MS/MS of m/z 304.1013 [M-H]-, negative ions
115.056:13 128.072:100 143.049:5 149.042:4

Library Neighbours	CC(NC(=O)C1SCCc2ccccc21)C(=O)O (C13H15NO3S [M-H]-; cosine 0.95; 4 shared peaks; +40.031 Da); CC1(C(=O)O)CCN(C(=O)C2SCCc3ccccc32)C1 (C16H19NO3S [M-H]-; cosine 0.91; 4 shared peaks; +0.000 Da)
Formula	C16H19NO3S
Name	1-(3,4-dihydro-1H-2-benzothiopyran-1-carbonyl)piperidine-3-carboxylic acid
Smiles	O=C(O)C1CCCN(C(=O)C2SCCc3ccccc32)C1
Instrument	Bruker timsTOF Pro 2
Collision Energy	60 eV
Ccs	182.4
